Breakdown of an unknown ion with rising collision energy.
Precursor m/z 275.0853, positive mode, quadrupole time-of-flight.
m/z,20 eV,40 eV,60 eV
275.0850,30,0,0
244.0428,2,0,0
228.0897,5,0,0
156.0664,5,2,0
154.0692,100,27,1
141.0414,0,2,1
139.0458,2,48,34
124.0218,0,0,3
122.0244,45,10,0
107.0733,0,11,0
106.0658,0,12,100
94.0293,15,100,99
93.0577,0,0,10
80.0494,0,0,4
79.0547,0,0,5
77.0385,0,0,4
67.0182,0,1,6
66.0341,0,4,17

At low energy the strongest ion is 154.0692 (C8H12NS+), but at high energy 106.0658 (C7H8N+) outgrows it.
Fragmented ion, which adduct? [M+H]+
Which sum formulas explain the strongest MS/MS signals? 154.0692 C8H12NS+; 139.0458 C7H9NS+; 122.0244 C6H4NO2+; 107.0733 C7H9N+; 106.0658 C7H8N+; 94.0293 C5H4NO+; 66.0341 C4H4N+
Molecular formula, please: C14H14N2O2S
Proposed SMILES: CSc1cccc(N(C)C(=O)c2ncccc2O)c1
